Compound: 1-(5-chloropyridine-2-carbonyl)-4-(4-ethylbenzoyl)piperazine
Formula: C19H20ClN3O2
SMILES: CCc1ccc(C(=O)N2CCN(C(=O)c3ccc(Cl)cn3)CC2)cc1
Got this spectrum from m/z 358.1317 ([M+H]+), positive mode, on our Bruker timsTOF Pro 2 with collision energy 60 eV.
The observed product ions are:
intense [>30%]: 133.065 105.070 103.055 79.055 77.039. moderate [5-30%]: 111.995.
Collision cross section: 184.8
